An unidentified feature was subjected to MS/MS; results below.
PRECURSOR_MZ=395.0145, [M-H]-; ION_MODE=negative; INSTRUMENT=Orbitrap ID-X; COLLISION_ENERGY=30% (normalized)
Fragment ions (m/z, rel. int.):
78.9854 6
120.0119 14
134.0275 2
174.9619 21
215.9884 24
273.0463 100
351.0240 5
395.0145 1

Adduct [M-H]- -> M = 395.0145 + 1.0073 = 396.0218 Da
Considering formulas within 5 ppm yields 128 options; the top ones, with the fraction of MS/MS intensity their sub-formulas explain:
C13H17ClN2O6S2 +0.3 ppm, 100%
C19H9FN2O5S +0.4 ppm, 100%
C12H17N2O7PS2 +0.7 ppm, 100%
The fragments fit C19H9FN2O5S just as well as C13H17ClN2O6S2, but the true formula is C13H17ClN2O6S2 (+0.3 ppm, RDBE 6).
Sub-formulas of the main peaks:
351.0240 C12H16ClN2O4S2-, loss of carbon dioxide (CO2)
273.0463 C11H14ClN2O2S-, loss of C2H2O4S
215.9884 C8H7ClNO2S-, loss of C5H9NO4S
174.9619 C6H4ClO2S-, loss of C7H12N2O4S
120.0119 C3H6NO2S-, loss of C10H10ClNO4S
78.9854 CH3O2S-, loss of C12H13ClN2O4S
Structural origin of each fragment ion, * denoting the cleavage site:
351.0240 *c1cc(Cl)cc(S(=O)(=O)N2CCCN(S(C)(=O)=O)CC2)c1
273.0463 *c1cc(Cl)cc(S(=O)(=O)N2CCCN(*)CC2)c1
174.9619 *c1cc(Cl)cc(S(*)(=O)=O)c1
78.9854 *S(C)(=O)=O
All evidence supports C13H17ClN2O6S2 with the connectivity CS(=O)(=O)N1CCCN(S(=O)(=O)c2cc(Cl)cc(C(=O)O)c2)CC1.
